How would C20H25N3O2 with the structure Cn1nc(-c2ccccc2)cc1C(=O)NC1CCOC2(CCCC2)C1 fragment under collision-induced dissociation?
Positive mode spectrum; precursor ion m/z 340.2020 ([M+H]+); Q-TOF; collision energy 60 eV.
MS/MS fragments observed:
peak 159.093 100 C10H11N2+, peak 185.072 45 C11H9N2O+, peak 117.058 35 C8H7N+, peak 118.066 35 C8H8N+, peak 91.055 34 C7H7+, peak 116.050 27 C8H6N+, peak 132.082 17 C9H10N+, peak 77.039 13 C6H5+, peak 157.077 12 C10H9N2+, peak 202.098 11 C11H12N3O+, peak 240.113 10 C14H14N3O+, peak 228.114 10 C13H14N3O+, peak 104.050 8 C7H6N+, peak 115.055 8, peak 170.072 8 C10H8N3+, peak 144.069 6 C9H8N2+, peak 130.066 6 C9H8N+, peak 82.029 5 C4H4NO+, peak 89.039 3, peak 142.053 2 C9H6N2+
Collision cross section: 195.5
